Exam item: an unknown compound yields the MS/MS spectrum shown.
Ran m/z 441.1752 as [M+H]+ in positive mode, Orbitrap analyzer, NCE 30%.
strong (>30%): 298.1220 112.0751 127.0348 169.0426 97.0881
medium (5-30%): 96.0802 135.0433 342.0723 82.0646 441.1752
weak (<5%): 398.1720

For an [M+H]+ ion, the uncharged species has mass 441.1752 - 1.0073 = 440.1679 Da.
Even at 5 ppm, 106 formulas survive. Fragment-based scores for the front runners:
C13H23F3N10O2S +0.2 ppm, 97%
C14H27F2N8O2PS -0.9 ppm, 99%
C20H23F3N4O4 +1.8 ppm, 97%
C20H26F2N4O3S -3.3 ppm, 100%
Most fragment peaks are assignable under C20H26F2N4O3S, so it is kept (-3.3 ppm, RDBE 9).
Fragment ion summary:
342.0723 C14H14F2N3O3S+, loss of C6H13N
298.1220 C13H20N3O3S+, loss of C7H7F2N
127.0348 C7H5F2+, loss of C13H22N4O3S
97.0881 C6H11N+, loss of C14H16F2N3O3S
96.0802 C6H10N+, loss of C14H17F2N3O3S
Output: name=N-[(2,4-DIFLUOROPHENYL)METHYL]-3-[(4-METHYLPIPERIDIN-1-YL)SULFONYL]-1-PROPYL-1H-PYRAZOLE-4-CARBOXAMIDE; formula=C20H26F2N4O3S; smiles=CCCn1cc(C(=O)NCc2ccc(F)cc2F)c(S(=O)(=O)N2CCC(C)CC2)n1
